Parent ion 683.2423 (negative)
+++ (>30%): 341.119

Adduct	[2M-H]-
Formula	C15H22N2O5S
Instrument	Bruker timsTOF Pro 2
Collision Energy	20 eV
Ccs	250.0
